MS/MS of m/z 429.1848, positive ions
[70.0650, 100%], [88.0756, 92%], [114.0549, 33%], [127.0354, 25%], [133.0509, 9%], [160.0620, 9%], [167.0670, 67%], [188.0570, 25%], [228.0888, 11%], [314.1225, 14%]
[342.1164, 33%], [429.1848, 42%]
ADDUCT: [M+H]+
NEUTRAL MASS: 428.1772
CANDIDATE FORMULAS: C21H22F2N6O2 (+0.7 ppm), C18H23F3N6O3 (-2.0 ppm), C11H29ClF3N8O2P (-3.8 ppm), C19H28N2O9 (-4.6 ppm); 84 CHNOPSFCl formulas within 5 ppm
FORMULA: C21H22F2N6O2
NAME: Larotrectinib
SMILES: c1c(F)ccc(F)c1C1CCCN1c1ccn2ncc(NC(=O)N3CCC(O)C3)c2n1
INSTRUMENT: Orbitrap ID-X
COLLISION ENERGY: stepped or merged NCE 20/45/60
